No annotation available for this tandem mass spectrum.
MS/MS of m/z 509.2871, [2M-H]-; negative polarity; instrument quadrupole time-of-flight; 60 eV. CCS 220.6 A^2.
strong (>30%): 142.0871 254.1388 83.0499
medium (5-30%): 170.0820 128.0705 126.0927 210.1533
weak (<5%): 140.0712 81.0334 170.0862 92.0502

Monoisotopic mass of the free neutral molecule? 255.1471. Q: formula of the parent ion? C26H41N2O8-. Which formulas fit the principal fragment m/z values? 254.1388 C13H20NO4-, 170.0820 C8H12NO3-, 142.0871 C7H12NO2-, 128.0705 C6H10NO2-, 83.0499 C5H7O-. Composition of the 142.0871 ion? C7H12NO2-. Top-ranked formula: C13H21NO4. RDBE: 4. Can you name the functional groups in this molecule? carboxylic acid, amide, alcohol, piperidine. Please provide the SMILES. O=C(O)CC1CCN(C(=O)C2(O)CCCC2)CC1.
